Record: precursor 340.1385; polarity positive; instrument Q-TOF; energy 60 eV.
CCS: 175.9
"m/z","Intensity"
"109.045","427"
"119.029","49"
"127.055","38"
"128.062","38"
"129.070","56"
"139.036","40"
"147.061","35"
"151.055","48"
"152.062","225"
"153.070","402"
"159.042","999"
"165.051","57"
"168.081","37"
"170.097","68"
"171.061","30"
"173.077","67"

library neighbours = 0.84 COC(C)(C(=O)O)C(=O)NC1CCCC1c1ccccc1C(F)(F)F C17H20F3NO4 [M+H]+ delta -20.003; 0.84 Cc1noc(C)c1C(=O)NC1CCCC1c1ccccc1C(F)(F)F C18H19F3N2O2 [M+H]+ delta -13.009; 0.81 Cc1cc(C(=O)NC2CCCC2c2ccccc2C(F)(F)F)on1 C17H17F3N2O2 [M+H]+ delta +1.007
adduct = [M+H]+
formula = C15H16F3N5O
groups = amide, benzene ring, trifluoromethyl
smiles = O=C(Cn1cnnn1)NC1CCCC1c1ccccc1C(F)(F)F
